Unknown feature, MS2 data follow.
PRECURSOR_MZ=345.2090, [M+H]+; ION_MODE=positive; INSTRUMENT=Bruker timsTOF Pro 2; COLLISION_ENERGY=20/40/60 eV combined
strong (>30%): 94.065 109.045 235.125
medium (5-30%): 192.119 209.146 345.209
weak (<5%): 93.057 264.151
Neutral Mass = 344.2012
Precursor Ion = C19H26FN4O+
Fragments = 235.125 C13H16FN2O+; 109.045 C7H6F+; 94.065 C6H8N+
Diagnostic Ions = 109.045 = fluorobenzyl
Formula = C19H25FN4O
Rdbe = 9
Groups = tertiary amine, urea, benzene ring, piperidine, aryl fluoride
Smiles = Cn1cccc1CNC(=O)NC1CCN(Cc2ccccc2F)CC1
